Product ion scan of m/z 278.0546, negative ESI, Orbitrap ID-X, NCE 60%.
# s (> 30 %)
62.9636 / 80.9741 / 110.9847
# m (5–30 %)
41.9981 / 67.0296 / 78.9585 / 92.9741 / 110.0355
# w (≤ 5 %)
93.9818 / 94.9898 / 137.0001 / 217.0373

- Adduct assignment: [M-H]-
- State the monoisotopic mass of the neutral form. 279.0620
- Which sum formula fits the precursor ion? C8H13N3O6P-
- List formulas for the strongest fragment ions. 110.9847 CH4O4P-; 80.9741 H2O3P-; 78.9585 O3P-; 62.9636 O2P-; 41.9981 CNO-
- The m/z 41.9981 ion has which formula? CNO-
- Loss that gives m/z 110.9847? C7H9N3O2
- Identify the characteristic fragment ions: 78.9585 = metaphosphate; 41.9981 = cyanate
- Composition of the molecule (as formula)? C8H14N3O6P
- What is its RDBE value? 4
- What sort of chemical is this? Diazines / Pyrimidines and pyrimidine derivatives
- Which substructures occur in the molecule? alcohol, aniline nitrogen, pyrimidine
- 2D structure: Nc1ccn(CC(CO)OCP(=O)(O)O)c(=O)n1
- Library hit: Cidofovir
